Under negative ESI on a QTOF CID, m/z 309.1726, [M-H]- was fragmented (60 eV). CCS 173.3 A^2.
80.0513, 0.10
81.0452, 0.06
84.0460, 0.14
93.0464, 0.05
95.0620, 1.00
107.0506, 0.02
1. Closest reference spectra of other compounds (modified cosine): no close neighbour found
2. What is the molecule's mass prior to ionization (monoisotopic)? 310.1794
3. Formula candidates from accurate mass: C18H22N4O (+1.7 ppm), C16H27N2O2P (-3.7 ppm), C17H27ClN2O (-4.2 ppm), C15H32ClO2P (-9.6 ppm); 23 CHNOPSFCl formulas within 10 ppm
4. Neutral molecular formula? C18H22N4O
5. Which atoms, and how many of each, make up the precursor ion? C18H21N4O-
6. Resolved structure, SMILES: Cc1c(C(C)NC(=O)CCc2c[nH]c3ccccc23)cnn1C
